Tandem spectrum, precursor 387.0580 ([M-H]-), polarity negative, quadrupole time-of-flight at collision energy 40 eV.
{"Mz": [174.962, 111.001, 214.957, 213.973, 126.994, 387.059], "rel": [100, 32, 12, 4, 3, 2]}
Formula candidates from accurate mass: C27H13ClO (-0.6 ppm), C19H17ClN2O3S (+1.1 ppm), C16H18ClFN2O4S (-1.8 ppm), C17H14ClFN6S (-5.3 ppm); 212 CHNOPSFCl formulas within 10 ppm. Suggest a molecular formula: C19H17ClN2O3S. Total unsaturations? 12. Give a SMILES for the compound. O=S(=O)(Cc1nc(C2CCCc3ccccc32)no1)c1ccc(Cl)cc1.
